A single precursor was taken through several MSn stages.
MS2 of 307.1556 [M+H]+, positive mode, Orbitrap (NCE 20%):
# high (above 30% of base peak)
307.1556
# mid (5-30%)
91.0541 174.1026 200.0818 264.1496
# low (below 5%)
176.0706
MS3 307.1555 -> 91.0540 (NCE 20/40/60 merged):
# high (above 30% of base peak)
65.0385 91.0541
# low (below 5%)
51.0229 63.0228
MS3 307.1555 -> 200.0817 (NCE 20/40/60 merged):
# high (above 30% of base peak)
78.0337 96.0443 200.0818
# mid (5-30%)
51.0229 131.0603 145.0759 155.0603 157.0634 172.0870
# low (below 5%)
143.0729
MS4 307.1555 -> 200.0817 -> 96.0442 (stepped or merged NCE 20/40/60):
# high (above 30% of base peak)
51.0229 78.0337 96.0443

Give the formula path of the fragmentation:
C18H19N4O+ -(C11H12N4O)-> C7H7+
C18H19N4O+ -(C7H9N)-> C11H10N3O+
formula: C18H18N4O
smiles: C(C)c1c(C(=O)NCc2ccccc2)cnn1-c1ccccn1
